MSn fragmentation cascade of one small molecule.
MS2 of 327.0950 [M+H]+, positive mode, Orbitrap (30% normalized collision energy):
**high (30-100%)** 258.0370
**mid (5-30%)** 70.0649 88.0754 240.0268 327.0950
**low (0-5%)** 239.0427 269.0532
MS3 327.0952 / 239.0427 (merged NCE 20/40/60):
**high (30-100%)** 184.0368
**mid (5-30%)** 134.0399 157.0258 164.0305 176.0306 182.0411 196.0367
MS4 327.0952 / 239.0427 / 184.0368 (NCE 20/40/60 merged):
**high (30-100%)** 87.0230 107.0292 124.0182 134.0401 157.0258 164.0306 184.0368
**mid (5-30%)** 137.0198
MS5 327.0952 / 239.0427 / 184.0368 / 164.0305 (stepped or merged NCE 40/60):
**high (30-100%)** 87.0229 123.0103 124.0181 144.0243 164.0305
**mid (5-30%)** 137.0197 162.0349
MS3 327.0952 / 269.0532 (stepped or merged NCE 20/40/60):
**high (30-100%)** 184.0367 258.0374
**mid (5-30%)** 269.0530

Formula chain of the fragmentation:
C15H14F3N2O3+, minus C4H8O2 gives C11H6F3N2O+, minus C2HNO gives C9H5F3N+, minus FH gives C9H4F2N+
C15H14F3N2O3+, minus C3H6O gives C12H8F3N2O2+
{"formula": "C15H13F3N2O3", "smiles": "CC1(O)CN(C(=O)c2cc3ccc(C(F)(F)F)cc3[nH]c2=O)C1"}
